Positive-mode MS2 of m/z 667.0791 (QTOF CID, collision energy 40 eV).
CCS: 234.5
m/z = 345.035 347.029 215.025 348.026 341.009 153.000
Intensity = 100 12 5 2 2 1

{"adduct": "[2M+Na]+", "formula": "C14H14N2O3S2", "smiles": "C=CCn1c(SC2CC(C)OC2=O)nc2ccsc2c1=O"}
